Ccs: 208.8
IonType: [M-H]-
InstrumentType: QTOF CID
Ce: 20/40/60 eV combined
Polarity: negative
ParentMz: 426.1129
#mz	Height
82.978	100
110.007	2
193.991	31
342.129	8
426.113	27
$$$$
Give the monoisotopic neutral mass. 427.1200. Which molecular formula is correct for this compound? C19H23F2N3O2S2. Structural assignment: Cc1nc(SC(F)F)sc1CC(=O)NC(CN1CCOCC1)c1ccccc1.
